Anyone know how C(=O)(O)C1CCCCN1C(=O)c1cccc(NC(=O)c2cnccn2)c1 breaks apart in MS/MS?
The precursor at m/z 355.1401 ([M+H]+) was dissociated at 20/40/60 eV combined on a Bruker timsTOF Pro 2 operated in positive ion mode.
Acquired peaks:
79.030 (3)  84.081 (3)  116.050 (3)  143.061 (4)  171.056 (58)  198.067 (4)  226.062 (100)  309.135 (7)  355.141 (6)
Ion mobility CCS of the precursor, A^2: 186.9
